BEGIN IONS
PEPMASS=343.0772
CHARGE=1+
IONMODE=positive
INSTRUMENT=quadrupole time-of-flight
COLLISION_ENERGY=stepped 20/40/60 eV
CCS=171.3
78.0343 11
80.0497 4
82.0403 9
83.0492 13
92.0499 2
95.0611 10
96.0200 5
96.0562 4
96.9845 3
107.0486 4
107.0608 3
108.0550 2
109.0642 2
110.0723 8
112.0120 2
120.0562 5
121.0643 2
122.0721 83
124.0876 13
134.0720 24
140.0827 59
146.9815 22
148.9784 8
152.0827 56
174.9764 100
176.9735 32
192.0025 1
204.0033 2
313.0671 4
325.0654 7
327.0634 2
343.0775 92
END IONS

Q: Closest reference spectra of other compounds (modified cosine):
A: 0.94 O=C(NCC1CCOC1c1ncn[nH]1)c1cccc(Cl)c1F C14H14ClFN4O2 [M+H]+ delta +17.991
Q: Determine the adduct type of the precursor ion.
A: [M+H]+
Q: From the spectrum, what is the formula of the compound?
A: C14H13ClF2N4O2
Q: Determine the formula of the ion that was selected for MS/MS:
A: C14H14ClF2N4O2+
Q: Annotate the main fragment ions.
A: 325.0654 C14H12ClF2N4O+, 313.0671 C13H12ClF2N4O+, 174.9764 C7H2ClF2O+, 146.9815 C6H2ClF2+, 83.0492 C5H7O+, 82.0403 C3H4N3+, 80.0497 C5H6N+, 78.0343 C5H4N+
Q: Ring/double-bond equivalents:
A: 9
Q: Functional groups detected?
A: amide, benzene ring, aryl fluoride, aryl chloride
Q: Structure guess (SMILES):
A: c1(C(=O)NCC2CCOC2c2ncn[nH]2)c(F)ccc(F)c1Cl
Q: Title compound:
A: 2-chloro-3,6-difluoro-N-{[(2S,3S)-2-(1H-1,2,4-triazol-5-yl)oxolan-3-yl]methyl}benzamide
